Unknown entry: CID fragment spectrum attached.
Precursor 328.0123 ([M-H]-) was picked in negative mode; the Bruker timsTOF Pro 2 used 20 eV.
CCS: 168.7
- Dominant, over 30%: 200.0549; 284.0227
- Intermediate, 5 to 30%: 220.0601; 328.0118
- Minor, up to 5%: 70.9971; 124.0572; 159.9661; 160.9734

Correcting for [M-H]-, the parent compound comes out at 328.0123 + 1.0073 = 329.0196 Da.
Formula: C13H12FNO4S2, +1.2 ppm, RDBE 8 (one of 87 candidates at 10 ppm).
Working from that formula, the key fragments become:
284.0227 C12H11FNO2S2-, loss of carbon dioxide (CO2)
160.9734 C5H5O2S2-, loss of C8H6FNO2
Final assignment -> 5-[(2-fluoro-4-methylphenyl)sulfamoyl]-3-methylthiophene-2-carboxylic acid, C13H12FNO4S2, Cc1ccc(NS(=O)(=O)c2cc(C)c(C(=O)O)s2)c(F)c1
